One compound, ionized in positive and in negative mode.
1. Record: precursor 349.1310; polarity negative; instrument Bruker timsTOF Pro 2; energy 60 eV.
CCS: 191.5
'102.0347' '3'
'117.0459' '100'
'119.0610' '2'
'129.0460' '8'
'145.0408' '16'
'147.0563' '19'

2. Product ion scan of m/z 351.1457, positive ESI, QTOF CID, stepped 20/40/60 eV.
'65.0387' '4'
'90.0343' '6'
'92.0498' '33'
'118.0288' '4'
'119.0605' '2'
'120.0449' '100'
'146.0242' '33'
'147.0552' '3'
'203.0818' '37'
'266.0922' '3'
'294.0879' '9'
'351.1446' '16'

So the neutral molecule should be 350.1383 from 349.1310 as [M-H]-, 350.1384 from 351.1457 as [M+H]+.
- What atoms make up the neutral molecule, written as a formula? C19H18N4O3
- Can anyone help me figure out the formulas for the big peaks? from the [M+H]+ precursor, 294.0879 C16H12N3O3+, 203.0818 C11H11N2O2+, 146.0242 C8H4NO2+, 120.0449 C7H6NO+, 92.0498 C6H6N+
- Identify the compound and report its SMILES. O=C1CN(C(=O)c2ccc(NC(=O)NC3CC3)cc2)c2ccccc2N1
- Compound: 3-cyclopropyl-1-[4-(3-oxo-1,2,3,4-tetrahydroquinoxaline-1-carbonyl)phenyl]urea
